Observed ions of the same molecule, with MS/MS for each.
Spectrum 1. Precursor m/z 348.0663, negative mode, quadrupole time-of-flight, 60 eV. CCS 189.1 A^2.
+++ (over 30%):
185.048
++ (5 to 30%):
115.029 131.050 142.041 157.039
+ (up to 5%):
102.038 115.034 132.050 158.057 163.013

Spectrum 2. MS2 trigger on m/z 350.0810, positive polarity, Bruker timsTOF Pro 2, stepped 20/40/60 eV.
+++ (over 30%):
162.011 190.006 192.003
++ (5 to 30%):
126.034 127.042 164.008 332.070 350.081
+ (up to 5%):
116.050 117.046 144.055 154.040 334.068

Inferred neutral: 349.0736 from 348.0663 as [M-H]-, 349.0737 from 350.0810 as [M+H]+
Q: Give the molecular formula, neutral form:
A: C18H12ClN5O
Q: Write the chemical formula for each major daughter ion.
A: from the [M-H]- precursor, 185.048 C9H5N4O-; 142.041 C8H4N3-
Q: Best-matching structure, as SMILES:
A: O=C(Nc1cccc(-c2nnc[nH]2)c1)c1ccc(Cl)c2cccnc12
